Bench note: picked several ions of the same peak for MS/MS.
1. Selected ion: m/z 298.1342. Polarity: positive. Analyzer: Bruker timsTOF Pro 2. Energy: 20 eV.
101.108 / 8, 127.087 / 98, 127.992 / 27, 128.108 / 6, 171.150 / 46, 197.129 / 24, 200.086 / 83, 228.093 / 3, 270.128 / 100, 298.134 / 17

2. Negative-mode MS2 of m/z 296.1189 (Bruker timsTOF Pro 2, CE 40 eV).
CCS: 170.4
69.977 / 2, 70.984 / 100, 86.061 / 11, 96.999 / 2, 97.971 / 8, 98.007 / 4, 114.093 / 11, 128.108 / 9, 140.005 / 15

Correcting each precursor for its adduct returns 297.1269 from 298.1342 as [M+H]+, 297.1262 from 296.1189 as [M-H]-.
Q: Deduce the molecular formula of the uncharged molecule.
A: C12H19N5O2S
Q: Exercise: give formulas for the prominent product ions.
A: from the [M-H]- precursor, 128.108 C7H14NO-; 114.093 C6H12NO-; 86.061 C4H8NO-
Q: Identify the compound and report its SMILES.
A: CC(C)C(=O)N1CCCN(C(=O)Nc2cnns2)CC1
